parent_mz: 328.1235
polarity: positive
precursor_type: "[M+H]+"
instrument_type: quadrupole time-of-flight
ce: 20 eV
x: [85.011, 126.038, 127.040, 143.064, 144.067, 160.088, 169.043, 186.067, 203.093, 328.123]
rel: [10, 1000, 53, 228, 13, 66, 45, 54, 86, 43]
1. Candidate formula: C16H17N5OS
2. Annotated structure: Cc1nc(C(C)NC(=O)Nc2cnn(-c3ccccc3)c2)cs1
